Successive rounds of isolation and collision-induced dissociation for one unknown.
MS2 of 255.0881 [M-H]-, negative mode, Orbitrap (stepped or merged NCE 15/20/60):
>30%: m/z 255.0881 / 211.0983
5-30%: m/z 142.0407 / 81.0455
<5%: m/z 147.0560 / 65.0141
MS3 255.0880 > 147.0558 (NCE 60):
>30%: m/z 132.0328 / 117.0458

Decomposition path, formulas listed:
C13H11N4O2- -(C5H4N2O)-> C8H7N2O-
- Formula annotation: C13H12N4O2
- Structure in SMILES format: Cn1ccc(-c2nc3ccccc3n2CC(=O)O)n1
